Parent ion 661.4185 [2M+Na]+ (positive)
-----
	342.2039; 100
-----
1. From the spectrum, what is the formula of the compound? C19H29NO3
2. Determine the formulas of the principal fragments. 342.2039 C19H29NNaO3+
3. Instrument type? Bruker timsTOF Pro 2
4. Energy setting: 20 eV
5. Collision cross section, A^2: 251.5
